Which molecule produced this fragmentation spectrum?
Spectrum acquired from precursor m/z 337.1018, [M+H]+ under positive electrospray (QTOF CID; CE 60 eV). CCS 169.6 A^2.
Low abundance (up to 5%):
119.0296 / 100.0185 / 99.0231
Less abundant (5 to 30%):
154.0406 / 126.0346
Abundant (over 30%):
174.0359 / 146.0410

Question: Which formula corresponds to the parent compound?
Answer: C16H17FN2O3S
Question: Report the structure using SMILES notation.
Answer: CC1CCN(C(=O)c2cc(F)cc3cccnc23)CCS1(=O)=O
